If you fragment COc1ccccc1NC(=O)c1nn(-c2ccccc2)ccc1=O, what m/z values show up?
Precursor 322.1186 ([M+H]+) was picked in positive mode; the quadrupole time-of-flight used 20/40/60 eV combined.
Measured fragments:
89.039/0.13,116.050/0.45,142.054/0.27,145.053/0.12,171.056/0.87,199.051/0.30,304.109/0.82,322.119/1.00
Collision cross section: 173.1
